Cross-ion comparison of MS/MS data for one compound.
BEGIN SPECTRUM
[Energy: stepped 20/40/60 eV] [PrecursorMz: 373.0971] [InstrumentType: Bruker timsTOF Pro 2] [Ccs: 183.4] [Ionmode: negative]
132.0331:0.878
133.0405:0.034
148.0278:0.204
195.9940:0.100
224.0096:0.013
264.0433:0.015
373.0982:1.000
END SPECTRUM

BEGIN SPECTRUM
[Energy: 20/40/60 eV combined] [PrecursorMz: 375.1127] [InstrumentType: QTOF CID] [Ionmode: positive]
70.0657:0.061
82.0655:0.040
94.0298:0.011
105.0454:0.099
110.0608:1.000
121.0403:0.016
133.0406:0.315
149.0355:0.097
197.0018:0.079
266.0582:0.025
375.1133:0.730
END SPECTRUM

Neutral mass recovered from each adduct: 374.1044 from 373.0971 as [M-H]-, 374.1054 from 375.1127 as [M+H]+.
formula	C17H18N4O4S
fragments	from the [M+H]+ precursor, 197.0018 C7H5N2O3S+, 133.0406 C7H5N2O+, 110.0608 C6H8NO+, 105.0454 C6H5N2+, 70.0657 C4H8N+
smiles	Cc1ncccc1OC1CCN(S(=O)(=O)c2ccc3[nH]c(=O)[nH]c3c2)C1
